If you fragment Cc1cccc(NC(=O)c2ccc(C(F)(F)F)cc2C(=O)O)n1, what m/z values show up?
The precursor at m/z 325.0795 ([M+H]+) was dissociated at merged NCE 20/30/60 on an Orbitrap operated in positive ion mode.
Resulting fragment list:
peak;mass/charge;RA;label
1;65.0384;34;
2;92.0493;59;C6H6N+
3;109.0760;100;C6H9N2+
4;110.0599;59;
5;198.0165;29;C9H3F3NO+
6;217.0112;50;C9H4F3O3+
7;307.0695;85;C15H10F3N2O2+
8;325.0797;62;C15H12F3N2O3+
